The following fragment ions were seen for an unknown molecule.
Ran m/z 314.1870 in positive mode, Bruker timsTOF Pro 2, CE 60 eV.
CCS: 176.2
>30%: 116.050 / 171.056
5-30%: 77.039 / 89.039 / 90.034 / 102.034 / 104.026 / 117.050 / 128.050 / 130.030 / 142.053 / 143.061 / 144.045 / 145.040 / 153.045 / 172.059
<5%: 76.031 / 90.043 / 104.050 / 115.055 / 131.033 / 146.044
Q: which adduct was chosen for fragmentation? [M+H]+. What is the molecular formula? C18H23N3O2. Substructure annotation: amide; benzene ring; pyrazole. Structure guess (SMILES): CC1(C)CCCC(CNC(=O)c2ccccc2-n2cccn2)O1.
